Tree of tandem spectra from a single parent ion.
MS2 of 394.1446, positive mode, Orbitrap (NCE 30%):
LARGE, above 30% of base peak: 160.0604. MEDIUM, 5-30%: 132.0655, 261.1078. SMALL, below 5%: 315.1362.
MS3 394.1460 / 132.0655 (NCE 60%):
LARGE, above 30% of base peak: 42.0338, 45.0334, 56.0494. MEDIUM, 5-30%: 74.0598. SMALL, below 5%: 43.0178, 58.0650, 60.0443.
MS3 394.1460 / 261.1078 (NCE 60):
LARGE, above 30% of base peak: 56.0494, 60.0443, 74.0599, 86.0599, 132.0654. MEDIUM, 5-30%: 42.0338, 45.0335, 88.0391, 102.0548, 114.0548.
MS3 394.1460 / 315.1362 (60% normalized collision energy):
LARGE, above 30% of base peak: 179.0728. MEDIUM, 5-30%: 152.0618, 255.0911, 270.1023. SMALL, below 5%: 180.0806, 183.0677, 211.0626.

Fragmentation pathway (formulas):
C14H24N3O10+, minus C9H14N2O7 gives C5H10NO3+
C14H24N3O10+, minus C4H7NO4 gives C10H17N2O6+
Q: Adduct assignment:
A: [M+H]+
Q: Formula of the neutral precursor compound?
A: C14H23N3O10
Q: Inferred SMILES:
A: O=C(O)CN(CCN(CC(=O)O)CC(=O)O)CCN(CC(=O)O)CC(=O)O
Q: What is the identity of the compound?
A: Pentetic acid
